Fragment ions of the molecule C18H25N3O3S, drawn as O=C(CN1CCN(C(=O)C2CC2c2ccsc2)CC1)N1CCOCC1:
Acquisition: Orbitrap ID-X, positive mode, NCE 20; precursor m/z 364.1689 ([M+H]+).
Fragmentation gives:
364.1689|86 249.1057|100 214.1551|84 212.1396|2 194.0635|3 151.0212|12 99.0916|6
